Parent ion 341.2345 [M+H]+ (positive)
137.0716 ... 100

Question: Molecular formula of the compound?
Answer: C20H28N4O
Question: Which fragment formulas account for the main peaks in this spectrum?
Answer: 137.0716 C7H9N2O+
Question: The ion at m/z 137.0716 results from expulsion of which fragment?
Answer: C13H20N2
Question: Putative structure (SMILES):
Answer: Cc1nn(C)c(C)c1C(=O)Nc1ccc(CN2CCCCC2C)cc1
Question: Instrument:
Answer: Bruker timsTOF Pro 2
Question: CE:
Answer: 40 eV
Question: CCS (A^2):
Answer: 194.8
